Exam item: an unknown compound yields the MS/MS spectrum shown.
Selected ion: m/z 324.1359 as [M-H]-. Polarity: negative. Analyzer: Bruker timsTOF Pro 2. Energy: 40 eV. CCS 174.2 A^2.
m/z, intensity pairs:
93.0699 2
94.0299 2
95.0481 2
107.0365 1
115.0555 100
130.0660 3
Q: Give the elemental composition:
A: C18H19N3O3
Q: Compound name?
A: rac-(1R,3S)-3-{3-[3-(but-3-yn-1-yl)-3H-diazirin-3-yl]propanamido}-2,3-dihydro-1H-indene-1-carboxylic acid
Q: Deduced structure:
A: C#CCCC1(CCC(=O)NC2CC(C(=O)O)c3ccccc32)N=N1
